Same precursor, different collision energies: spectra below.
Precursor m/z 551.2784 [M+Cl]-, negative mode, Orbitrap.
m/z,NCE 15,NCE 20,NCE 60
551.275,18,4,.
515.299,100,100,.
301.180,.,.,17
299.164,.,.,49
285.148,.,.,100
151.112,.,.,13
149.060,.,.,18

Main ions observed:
515.299 C30H43O7-; 301.180 C19H25O3-; 151.112 C10H15O-; 149.060 C9H9O2-
Give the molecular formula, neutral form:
C30H44O7
Identify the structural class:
Prenol lipids / Triterpenoids
Which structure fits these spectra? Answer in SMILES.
CC(CC(=O)CC(C)C1CC(O)C2(C)C3=C(C(=O)CC12C)C1(C)CCC(=O)C(C)(C)C1CC3O)C(=O)O
Best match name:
Ganoderic acid A
